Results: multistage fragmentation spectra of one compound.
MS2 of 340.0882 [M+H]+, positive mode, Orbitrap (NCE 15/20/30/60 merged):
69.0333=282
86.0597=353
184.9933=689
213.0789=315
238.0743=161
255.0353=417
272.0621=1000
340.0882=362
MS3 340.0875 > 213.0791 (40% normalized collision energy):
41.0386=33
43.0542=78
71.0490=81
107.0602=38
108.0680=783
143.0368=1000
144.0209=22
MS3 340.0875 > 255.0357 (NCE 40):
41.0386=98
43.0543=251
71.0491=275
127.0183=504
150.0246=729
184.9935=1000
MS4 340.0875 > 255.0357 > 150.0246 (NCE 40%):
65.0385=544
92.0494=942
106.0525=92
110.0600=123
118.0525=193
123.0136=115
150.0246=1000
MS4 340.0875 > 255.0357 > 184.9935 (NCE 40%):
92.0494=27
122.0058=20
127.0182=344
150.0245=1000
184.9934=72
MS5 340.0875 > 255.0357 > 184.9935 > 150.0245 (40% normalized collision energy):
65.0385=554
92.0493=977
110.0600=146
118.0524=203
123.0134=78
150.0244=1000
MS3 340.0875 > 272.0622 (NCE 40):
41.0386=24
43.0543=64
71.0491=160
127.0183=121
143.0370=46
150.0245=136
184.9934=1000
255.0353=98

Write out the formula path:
C15H19ClN3O2S+ -(C5H5NOS)-> C10H14ClN2O+
C15H19ClN3O2S+ -(C4H7NO)-> C11H12ClN2OS+ -(C4H6ClO)-> C7H6N2S+
C15H19ClN3O2S+ -(C4H7NO)-> C11H12ClN2OS+ -(C4H6O)-> C7H6ClN2S+ -(Cl)-> C7H6N2S+
C15H19ClN3O2S+ -(C4H4O)-> C11H15ClN3OS+
{"formula": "C15H18ClN3O2S", "smiles": "CCCC(=O)Nc1ccc(Cl)c(NC(=S)NC(=O)C2CC2)c1"}
